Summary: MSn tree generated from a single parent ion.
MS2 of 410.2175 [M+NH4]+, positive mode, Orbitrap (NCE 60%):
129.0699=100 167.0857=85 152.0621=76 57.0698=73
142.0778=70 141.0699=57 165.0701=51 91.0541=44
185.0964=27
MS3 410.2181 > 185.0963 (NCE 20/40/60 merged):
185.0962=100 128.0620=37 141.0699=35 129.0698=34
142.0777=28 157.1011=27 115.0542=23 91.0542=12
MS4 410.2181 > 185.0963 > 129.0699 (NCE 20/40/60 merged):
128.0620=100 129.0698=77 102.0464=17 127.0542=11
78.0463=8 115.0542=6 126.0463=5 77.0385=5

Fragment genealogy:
C21H32NO7+ -(C8H19NO6)-> C13H13O+ -(C3H4O)-> C10H9+
{"formula": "C21H28O7", "smiles": "C=C1C(=O)OC2C=C(CO)CCC=C(C=O)C(OC)C(OC(=O)C(C)CC)C12", "main_family": "Asteraceae"}
